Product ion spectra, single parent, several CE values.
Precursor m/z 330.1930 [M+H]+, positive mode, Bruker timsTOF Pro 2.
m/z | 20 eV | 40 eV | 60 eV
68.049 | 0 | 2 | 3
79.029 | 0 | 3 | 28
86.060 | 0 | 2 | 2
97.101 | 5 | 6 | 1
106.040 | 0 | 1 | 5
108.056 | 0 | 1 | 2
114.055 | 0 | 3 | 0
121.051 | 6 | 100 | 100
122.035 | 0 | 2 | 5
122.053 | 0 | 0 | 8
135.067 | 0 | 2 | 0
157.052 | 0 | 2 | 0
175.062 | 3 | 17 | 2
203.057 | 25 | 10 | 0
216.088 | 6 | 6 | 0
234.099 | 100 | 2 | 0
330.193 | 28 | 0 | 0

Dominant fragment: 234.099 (C10H12N5O2+) at low energy, 121.051 (C5H5N4+) at high energy.
1. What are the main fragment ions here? 234.099 C10H12N5O2+; 203.057 C9H7N4O2+; 175.062 C8H7N4O+; 121.051 C5H5N4+; 79.029 C4H3N2+
2. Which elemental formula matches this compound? C17H23N5O2
3. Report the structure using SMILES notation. CC1CCCCC1N(C)C(=O)CCc1nc(-c2ncccn2)no1
